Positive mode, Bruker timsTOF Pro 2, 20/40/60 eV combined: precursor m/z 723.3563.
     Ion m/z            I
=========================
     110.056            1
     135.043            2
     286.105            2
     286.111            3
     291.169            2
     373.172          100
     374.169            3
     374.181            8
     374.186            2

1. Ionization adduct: [2M+Na]+
2. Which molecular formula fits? C18H26N2O5
3. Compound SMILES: COc1cc(CN2CCCC(O)(CC(=O)N(C)C)C2)cc2c1OCO2
